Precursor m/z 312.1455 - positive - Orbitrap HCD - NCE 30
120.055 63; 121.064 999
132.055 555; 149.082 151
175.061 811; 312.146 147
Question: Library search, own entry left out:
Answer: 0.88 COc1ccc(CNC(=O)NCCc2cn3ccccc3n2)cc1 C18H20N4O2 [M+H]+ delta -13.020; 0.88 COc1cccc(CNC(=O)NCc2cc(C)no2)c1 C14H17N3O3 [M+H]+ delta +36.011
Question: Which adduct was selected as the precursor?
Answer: [M+H]+
Question: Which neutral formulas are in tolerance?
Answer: C16H17N5O2 (0.0 ppm), C13H21ClF3N3 (+2.0 ppm), C13H26FNO2S2 (-2.2 ppm), C13H18FN5O3 (-3.7 ppm); 14 CHNOPSFCl formulas within 5 ppm
Question: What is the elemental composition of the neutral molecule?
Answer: C16H17N5O2
Question: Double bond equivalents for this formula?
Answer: 11
Question: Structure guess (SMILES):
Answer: COc1ccc(CNC(=O)NCc2nnc3ccccn23)cc1
